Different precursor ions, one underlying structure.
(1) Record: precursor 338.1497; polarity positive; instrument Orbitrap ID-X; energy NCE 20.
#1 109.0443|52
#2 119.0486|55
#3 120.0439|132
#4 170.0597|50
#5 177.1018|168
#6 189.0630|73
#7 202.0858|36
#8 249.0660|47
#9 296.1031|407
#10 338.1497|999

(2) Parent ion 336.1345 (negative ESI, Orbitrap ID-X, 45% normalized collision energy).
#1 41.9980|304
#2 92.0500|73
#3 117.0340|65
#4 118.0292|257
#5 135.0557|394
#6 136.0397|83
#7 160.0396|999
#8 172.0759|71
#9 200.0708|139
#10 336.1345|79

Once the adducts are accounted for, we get 337.1424 from 338.1497 as [M+H]+, 337.1418 from 336.1345 as [M-H]-.
Formula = C19H19N3O3
Fragments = from the [M+H]+ precursor, 202.0858 C12H12NO2+; 177.1018 C10H13N2O+; 170.0597 C11H8NO+; 120.0439 C7H6NO+; 119.0486 C8H7O+
Smiles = N(CCCNC(=O)c1ccc(C)nc1)c1cc(=O)oc2ccccc12
